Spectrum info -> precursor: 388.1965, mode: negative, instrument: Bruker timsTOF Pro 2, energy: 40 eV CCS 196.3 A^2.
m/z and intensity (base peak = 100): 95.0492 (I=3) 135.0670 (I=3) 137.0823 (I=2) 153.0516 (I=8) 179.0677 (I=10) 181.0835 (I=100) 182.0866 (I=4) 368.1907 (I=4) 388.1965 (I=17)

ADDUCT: [M-H]-
NEUTRAL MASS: 389.2027
PRECURSOR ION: C20H24F2N5O-
FRAGMENTS: 181.0835 C11H11F2-, 179.0677 C11H9F2-, 153.0516 C9H7F2-
FORMULA: C20H25F2N5O
RDBE: 10
GROUPS: amide, tertiary amine, benzene ring, piperazine, aryl fluoride
SMILES: Cc1nc(CN2CCN(C(=O)C3(c4cc(F)cc(F)c4)CCCC3)CC2)n[nH]1
